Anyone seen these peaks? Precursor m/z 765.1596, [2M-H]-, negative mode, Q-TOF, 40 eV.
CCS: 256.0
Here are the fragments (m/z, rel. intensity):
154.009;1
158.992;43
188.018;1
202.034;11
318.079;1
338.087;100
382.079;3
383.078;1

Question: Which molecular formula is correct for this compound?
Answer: C17H18FNO6S
Question: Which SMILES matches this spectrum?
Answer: c1(S(=O)(=O)N(C)Cc2cccc(OC)c2OC)ccc(F)c(C(=O)O)c1
Question: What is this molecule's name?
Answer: 5-{[(2,3-dimethoxyphenyl)methyl](methyl)sulfamoyl}-2-fluorobenzoic acid
